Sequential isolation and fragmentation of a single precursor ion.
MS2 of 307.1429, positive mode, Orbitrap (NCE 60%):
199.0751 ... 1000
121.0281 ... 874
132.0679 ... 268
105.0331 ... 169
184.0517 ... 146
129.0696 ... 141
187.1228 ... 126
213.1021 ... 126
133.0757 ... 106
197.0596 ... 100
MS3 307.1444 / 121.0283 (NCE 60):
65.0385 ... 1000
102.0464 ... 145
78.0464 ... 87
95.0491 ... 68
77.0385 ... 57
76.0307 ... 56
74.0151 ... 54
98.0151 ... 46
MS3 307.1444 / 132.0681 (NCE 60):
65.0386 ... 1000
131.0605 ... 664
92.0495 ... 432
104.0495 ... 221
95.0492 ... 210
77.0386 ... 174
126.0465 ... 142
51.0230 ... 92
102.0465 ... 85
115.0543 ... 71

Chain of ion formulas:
C19H19N2O2+, minus C12H14N2 gives C7H5O2+
C19H19N2O2+, minus C11H11O2 gives C8H8N2+
Adduct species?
[M+H]+
Neutral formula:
C19H18N2O2
Any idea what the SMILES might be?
Nc1ccccc1NC1=C2C(=O)c3ccccc3OC2CCC1
